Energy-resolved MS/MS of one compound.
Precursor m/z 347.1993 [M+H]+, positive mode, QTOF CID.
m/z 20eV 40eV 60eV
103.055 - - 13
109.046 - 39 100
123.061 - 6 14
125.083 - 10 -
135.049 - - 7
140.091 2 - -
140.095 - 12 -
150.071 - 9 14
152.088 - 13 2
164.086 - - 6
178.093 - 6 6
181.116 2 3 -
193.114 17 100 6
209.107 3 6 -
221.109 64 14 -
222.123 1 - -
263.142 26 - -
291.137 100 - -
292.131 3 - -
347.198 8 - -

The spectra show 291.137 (C13H16FN6O+) as the strongest signal at low energy, with 109.046 (C7H6F+) taking its place at high energy.
{"formula": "C17H23FN6O", "smiles": "C1C(=O)N(Cc2cccc(F)c2)CCN1Cc1nnnn1C(C)(C)C"}
